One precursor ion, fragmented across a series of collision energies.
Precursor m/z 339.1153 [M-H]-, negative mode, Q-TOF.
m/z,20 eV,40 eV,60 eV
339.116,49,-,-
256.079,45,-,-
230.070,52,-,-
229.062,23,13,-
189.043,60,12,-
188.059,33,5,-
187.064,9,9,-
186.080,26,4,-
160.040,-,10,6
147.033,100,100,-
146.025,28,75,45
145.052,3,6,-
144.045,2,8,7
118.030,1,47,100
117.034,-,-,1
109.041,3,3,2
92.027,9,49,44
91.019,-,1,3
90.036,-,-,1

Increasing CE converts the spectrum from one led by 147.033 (C8H5NO2-) to one led by 118.030 (C7H4NO-).
Formula	C19H17FN2O3
Smiles	Cc1noc(C)c1NC(=O)c1cccc(OCc2ccc(F)cc2)c1
